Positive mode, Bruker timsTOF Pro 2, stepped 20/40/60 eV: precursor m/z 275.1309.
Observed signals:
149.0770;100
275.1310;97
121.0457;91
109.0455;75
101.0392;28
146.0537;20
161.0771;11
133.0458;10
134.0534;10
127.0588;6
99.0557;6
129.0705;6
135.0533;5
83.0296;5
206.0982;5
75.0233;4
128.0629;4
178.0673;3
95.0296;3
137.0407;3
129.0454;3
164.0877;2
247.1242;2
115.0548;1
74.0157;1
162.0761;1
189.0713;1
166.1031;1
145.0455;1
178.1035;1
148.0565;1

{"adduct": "[M+H]+", "precursor_ion": "C14H16FN4O+", "diagnostic_ions": "109.0455 = fluorobenzyl", "formula": "C14H15FN4O", "rdbe": "9", "groups": "amide; benzene ring; aryl fluoride", "smiles": "O=C(Cn1ccnn1)NCC1(c2ccc(F)cc2)CC1"}
